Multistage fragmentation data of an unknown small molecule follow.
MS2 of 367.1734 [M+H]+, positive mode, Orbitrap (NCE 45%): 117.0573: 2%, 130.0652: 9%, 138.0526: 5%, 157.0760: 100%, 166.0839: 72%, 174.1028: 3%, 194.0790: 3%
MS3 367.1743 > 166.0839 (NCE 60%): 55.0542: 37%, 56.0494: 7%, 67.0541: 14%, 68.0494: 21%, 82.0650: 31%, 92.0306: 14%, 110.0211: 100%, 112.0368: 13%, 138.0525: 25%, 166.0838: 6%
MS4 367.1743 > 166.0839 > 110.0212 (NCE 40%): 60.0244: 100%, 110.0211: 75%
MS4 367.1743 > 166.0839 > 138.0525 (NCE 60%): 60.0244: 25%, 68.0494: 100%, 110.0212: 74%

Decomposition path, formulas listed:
C18H22F3N4O+ -(C11H11N3O)-> C7H11F3N+ -(C4H8)-> C3H3F3N+
C18H22F3N4O+ -(C11H11N3O)-> C7H11F3N+ -(C2H4)-> C5H7F3N+
Q: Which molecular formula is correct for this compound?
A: C18H21F3N4O
Q: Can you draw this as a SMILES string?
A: FC(F)(F)CN1CCCC(C(=O)NCc2ccccc2-n2cccn2)C1
